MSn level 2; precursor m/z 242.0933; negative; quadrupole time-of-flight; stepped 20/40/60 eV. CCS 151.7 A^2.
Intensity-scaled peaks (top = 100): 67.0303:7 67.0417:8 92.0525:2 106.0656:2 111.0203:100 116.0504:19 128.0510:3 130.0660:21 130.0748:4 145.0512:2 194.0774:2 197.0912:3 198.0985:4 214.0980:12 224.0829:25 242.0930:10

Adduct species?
[M-H]-
Fragment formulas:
224.0829 C13H10N3O-, 214.0980 C12H12N3O-, 130.0660 C9H8N-, 116.0504 C8H6N-, 67.0417 C4H5N-
Identify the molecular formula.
C13H13N3O2
Compound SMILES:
O=C(c1cc[nH]n1)N1CC(O)Cc2ccccc21
